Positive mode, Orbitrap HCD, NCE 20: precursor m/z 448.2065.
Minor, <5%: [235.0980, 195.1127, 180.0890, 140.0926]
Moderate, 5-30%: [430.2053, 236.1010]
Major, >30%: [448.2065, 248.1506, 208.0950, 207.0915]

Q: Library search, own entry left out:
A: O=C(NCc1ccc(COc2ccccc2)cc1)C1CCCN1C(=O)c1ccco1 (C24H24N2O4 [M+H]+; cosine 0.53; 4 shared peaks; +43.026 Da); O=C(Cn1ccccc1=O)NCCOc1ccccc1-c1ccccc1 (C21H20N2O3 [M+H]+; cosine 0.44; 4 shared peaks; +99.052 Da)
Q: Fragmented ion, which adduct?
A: [M+H]+
Q: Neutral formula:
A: C21H24F3N7O
Q: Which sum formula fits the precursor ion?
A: C21H25F3N7O+
Q: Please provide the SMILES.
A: CNc1nc(C)nc(NC2CCCC(C(=O)NCc3ccc(C#N)cc3C(F)(F)F)C2)n1
